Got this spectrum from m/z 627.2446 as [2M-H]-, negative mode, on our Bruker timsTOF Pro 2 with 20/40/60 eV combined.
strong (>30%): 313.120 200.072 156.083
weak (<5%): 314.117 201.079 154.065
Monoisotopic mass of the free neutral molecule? 314.1267. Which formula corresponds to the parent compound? C17H18N2O4. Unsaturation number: 10. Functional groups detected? carboxylic acid; amide; benzene ring; morpholine. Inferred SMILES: Cn1c(C(=O)N2CCOCC2C(=O)O)ccc1-c1ccccc1.
